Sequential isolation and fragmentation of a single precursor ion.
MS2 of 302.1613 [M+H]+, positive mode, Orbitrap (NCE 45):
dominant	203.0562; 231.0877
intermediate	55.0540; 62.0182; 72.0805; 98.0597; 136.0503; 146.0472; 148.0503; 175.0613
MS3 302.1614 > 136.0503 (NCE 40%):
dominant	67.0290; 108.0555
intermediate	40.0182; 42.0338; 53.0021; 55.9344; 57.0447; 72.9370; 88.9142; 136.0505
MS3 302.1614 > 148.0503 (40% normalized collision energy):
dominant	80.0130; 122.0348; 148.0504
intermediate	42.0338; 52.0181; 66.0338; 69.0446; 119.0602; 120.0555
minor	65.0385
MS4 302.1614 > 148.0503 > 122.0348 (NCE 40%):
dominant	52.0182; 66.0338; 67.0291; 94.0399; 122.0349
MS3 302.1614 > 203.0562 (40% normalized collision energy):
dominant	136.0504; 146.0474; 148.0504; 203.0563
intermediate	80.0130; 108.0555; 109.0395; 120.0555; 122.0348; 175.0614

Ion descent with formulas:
C15H20N5O2+ -(C9H14N2O)-> C6H6N3O+
C15H20N5O2+ -(C8H14N2O)-> C7H6N3O+ -(C2H2)-> C5H4N3O+
C15H20N5O2+ -(C6H13N)-> C9H7N4O2+
Best-fit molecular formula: C15H19N5O2
SMILES: CCOc1ccc(-n2ncc(C(=O)N3CCCC3)c2C)nn1
